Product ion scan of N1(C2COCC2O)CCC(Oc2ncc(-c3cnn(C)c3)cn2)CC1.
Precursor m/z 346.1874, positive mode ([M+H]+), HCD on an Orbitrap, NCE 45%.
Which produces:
mzs <- c(170.117, 126.091, 116.071, 177.077, 83.073, 84.081, 111.104, 96.081, 55.054, 98.096, 70.065, 69.033)
intensities <- c(1000, 595, 350, 262, 260, 229, 121, 110, 97, 77, 72, 54)
ann <- c("C9H16NO2+", "C7H12NO+", "C5H10NO2+", "C8H9N4O+", "C5H9N+", "C5H10N+", "C7H13N+", "C6H10N+", "C4H7+", "C6H12N+", "C4H8N+", "C4H5O+")
